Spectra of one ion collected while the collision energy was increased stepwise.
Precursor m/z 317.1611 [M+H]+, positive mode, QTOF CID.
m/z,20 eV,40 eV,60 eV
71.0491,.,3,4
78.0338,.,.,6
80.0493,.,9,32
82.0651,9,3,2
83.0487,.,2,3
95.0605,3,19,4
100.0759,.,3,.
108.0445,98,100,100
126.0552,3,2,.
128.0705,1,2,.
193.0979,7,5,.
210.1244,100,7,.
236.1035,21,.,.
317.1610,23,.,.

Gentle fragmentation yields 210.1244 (C10H16N3O2+) as the main ion, while stronger fragmentation makes 108.0445 (C6H6NO+) the main ion.
{"fragments": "236.1035 C11H14N3O3+; 210.1244 C10H16N3O2+; 108.0445 C6H6NO+; 95.0605 C5H7N2+; 80.0493 C5H6N+", "formula": "C16H20N4O3", "smiles": "o1nc(C2CC2)nc1C1OCCC1CNC(=O)c1[nH]ccc1C"}
